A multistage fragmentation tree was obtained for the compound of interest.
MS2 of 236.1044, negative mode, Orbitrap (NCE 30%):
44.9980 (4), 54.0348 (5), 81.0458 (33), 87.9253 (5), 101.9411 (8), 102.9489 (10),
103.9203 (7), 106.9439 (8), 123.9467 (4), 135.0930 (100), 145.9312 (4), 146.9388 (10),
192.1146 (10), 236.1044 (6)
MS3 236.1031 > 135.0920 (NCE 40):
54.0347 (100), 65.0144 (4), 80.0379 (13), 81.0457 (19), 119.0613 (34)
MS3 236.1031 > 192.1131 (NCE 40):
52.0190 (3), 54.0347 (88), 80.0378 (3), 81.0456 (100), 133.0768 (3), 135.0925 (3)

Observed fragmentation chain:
C11H14N3O3- -(C3H3NO3)-> C8H11N2-
C11H14N3O3- -(CO2)-> C10H14N3O-
1. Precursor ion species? [M-H]-
2. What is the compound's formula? C11H15N3O3
3. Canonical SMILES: CN1C(=O)CCC(C(=O)O)C1c1ccnn1C
